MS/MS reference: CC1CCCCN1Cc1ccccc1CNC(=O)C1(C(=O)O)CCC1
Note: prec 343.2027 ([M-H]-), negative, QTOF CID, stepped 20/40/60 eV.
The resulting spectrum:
mz;RA;assignment
98.061;0.32;C5H8NO-
116.051;0.11;C8H6N-
172.077;0.02;C11H10NO-
200.109;0.57;C13H14NO-
299.213;1.00;C19H27N2O-
343.202;0.07;C20H27N2O3-
Ion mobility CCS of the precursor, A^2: 189.4
